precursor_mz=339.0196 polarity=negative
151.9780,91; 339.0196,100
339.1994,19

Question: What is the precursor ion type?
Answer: [M-H]-
Question: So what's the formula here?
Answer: C10H11F3N4O2S2
Question: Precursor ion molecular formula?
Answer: C10H10F3N4O2S2-
Question: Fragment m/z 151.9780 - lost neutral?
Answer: C6H9N3O2S
Question: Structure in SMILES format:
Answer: Cc1cnn(C)c1S(=O)(=O)NCc1nc(C(F)(F)F)cs1
Question: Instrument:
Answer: Orbitrap ID-X
Question: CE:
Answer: NCE 20%
